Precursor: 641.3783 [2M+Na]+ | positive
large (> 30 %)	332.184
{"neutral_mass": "309.1940", "formula": "C17H27NO4", "fragments": "332.184 C17H27NNaO4+", "instrument": "Bruker timsTOF Pro 2", "collision_energy": "40 eV", "ccs": "252.9"}
